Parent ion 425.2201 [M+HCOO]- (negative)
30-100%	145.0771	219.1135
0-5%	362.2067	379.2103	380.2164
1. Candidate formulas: C15H28N10S (0.0 ppm), C22H28N4O2 (+1.8 ppm), C17H34FN2O4P (-5.6 ppm); 43 CHNOPSFCl formulas within 10 ppm
2. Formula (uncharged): C22H28N4O2
3. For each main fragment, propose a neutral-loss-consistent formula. 219.1135 C12H15N2O2-, 145.0771 C9H9N2-
4. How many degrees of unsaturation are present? 11
5. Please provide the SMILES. C(C(O)Cn1cnc2cc(C)c(C)cc21)N1CCN(c2cccc(O)c2)CC1
6. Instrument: Bruker timsTOF Pro 2
7. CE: 40 eV
8. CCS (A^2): 194.7
